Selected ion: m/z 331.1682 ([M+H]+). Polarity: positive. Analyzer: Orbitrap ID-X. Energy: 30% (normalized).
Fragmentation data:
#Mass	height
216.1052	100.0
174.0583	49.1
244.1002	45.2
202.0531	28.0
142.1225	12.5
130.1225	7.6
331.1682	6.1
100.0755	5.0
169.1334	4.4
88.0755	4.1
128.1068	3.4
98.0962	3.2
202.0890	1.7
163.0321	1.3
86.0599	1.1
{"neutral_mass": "330.1613", "precursor_ion": "C15H27N2O4S+", "fragments": "244.1002 C11H18NO3S+; 216.1052 C10H18NO2S+; 174.0583 C7H12NO2S+", "diagnostic_ions": "100.0755 = methylene-morpholinium", "formula": "C15H26N2O4S", "smiles": "COC1CN(C(=O)CSCC(=O)N2CCOCC2)CCC1C"}
